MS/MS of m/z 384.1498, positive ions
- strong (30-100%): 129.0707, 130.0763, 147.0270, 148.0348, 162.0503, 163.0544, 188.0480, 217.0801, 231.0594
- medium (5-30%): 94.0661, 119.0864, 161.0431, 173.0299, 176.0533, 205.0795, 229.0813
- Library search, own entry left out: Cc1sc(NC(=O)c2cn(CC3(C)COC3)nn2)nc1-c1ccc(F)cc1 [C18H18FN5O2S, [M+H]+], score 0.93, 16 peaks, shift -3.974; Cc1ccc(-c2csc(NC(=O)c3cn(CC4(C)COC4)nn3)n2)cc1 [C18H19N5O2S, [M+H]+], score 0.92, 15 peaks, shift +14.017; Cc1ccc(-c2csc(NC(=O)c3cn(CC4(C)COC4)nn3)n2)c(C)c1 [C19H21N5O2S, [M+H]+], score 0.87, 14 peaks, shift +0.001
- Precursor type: [M+H]+
- Neutral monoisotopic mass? 383.1416
- Formulas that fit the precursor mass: C19H27ClNO3P (+2.1 ppm), C24H18FN3O (-2.3 ppm), C19H21N5O2S (+2.4 ppm); 99 CHNOPSFCl formulas within 10 ppm
- Which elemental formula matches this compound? C19H21N5O2S
- Give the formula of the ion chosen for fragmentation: C19H22N5O2S+
- What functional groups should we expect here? amide; benzene ring; thiazole
- Molecular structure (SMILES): Cc1ccc(-c2csc(NC(=O)c3cn(CC4(C)COC4)nn3)n2)cc1C
- Instrument: Bruker timsTOF Pro 2
- Energy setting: 60 eV
- CCS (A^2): 202.9
